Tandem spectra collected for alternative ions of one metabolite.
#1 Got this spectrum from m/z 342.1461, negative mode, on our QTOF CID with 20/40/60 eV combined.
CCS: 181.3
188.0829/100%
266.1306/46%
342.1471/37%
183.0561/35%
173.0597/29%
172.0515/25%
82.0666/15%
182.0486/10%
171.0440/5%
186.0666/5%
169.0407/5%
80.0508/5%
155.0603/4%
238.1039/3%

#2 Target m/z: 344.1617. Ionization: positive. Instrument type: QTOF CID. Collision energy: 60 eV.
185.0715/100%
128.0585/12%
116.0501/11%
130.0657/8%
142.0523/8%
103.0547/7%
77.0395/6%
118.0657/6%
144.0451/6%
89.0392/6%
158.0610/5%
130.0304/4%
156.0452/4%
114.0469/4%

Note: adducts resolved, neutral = 343.1534 from 342.1461 as [M-H]-, 343.1544 from 344.1617 as [M+H]+.
1. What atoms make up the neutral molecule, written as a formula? C18H21N3O4
2. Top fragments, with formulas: from the [M+H]+ precursor, 185.0715 C11H9N2O+; 156.0452 C10H6NO+; 142.0523 C9H6N2+; 77.0395 C6H5+
3. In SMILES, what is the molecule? c1cccc(-c2c(C(=O)N3CCCC3(COC)C(=O)O)cnn2C)c1
